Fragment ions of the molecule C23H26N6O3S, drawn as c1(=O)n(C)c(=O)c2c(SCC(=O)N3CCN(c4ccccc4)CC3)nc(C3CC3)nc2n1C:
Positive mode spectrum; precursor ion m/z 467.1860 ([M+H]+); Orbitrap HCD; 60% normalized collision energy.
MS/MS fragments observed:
# +++ [>30%]
277.075
# ++ [5-30%]
281.070 / 262.052 / 220.054 / 305.070
# + [<5%]
263.060
